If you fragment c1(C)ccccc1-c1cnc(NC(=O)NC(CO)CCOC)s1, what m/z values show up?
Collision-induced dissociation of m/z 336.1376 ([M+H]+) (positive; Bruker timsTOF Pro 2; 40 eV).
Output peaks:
105.0703	33
115.0545	64
116.0621	43
120.1023	30	C5H14NO2+
132.0813	24
134.0188	63
149.0424	182
164.0530	40
191.0642	999	C10H11N2S+
217.0434	450	C11H9N2OS+
CCS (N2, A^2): 183.5
